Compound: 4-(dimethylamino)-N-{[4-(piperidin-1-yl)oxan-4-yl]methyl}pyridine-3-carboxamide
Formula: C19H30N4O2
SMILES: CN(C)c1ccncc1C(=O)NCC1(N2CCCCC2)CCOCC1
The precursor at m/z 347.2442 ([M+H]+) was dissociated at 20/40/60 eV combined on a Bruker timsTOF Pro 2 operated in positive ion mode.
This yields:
mz,intensity,formula
78.0342,2,C5H4N+
86.0970,4,C5H12N+
92.0500,3,C6H6N+
94.0657,7,C6H8N+
119.0608,3,C7H7N2+
121.0765,17,C7H9N2+
149.0713,100,C8H9N2O+
182.1547,3,C11H20NO+
232.1448,9,C13H18N3O+
262.1554,44,C14H20N3O2+
347.2447,54,C19H31N4O2+
